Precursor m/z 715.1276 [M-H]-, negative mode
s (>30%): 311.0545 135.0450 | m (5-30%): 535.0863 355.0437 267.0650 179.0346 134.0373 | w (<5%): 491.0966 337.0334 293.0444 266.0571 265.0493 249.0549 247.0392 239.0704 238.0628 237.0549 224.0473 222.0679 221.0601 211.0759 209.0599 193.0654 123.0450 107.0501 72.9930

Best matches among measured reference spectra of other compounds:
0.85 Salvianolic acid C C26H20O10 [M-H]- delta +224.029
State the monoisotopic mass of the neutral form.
716.1377
Based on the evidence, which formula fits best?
C36H28O16
The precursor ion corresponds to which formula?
C36H27O16-
Major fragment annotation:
311.0545 C17H11O6-; 267.0650 C16H11O4-; 135.0450 C8H7O2-
What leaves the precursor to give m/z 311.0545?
C19H16O10
Class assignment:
2-arylbenzofuran flavonoids
Which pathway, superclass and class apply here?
Shikimates and Phenylpropanoids / Lignans / Neolignans
Molecular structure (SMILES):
O=C(C=Cc1cc(O)c2oc(-c3ccc(O)c(O)c3)c(C(=O)OC(Cc3ccc(O)c(O)c3)C(=O)O)c2c1)OC(Cc1ccc(O)c(O)c1)C(=O)O
Q: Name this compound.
Schizotenuin A
Identify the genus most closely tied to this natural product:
Lycopus
MS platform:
Orbitrap ID-X
Collision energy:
stepped or merged NCE 20/30/60
